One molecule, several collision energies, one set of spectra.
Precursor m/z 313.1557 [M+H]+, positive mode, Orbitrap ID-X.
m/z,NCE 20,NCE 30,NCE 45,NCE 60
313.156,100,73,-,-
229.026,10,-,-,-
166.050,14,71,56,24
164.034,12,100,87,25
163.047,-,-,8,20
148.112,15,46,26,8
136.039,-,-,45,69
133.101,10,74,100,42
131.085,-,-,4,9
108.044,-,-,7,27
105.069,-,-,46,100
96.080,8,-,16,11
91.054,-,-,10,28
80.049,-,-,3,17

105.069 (C8H9+) becomes the base peak at high energy, while 313.156 (C18H21N2O3+) holds that role at low energy.
fragments: 166.050 C8H8NO3+; 164.034 C8H6NO3+; 148.112 C10H14N+; 136.039 C7H6NO2+; 133.101 C10H13+; 108.044 C6H6NO+; 105.069 C8H9+; 91.054 C7H7+
formula: C18H20N2O3
smiles: C(=O)(O)c1cnc(C)c(C(=O)NCc2ccc(C(C)C)cc2)c1
